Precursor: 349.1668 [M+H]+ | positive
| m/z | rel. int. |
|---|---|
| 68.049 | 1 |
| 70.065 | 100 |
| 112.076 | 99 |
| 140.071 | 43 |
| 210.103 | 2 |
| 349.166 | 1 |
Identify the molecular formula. C20H20N4O2. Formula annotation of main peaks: 140.071 C7H10NO2+; 112.076 C6H10NO+; 70.065 C4H8N+. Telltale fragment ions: 70.065 = pyrrolinium (proline/pyrrolidine immonium). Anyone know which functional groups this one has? amide, benzene ring, pyrrolidine, pyrazole. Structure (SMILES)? CC(=O)N1CCCC1C(=O)Nc1ccc(-n2ncc3ccccc32)cc1. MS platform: Bruker timsTOF Pro 2. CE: stepped 20/40/60 eV. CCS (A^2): 191.4.
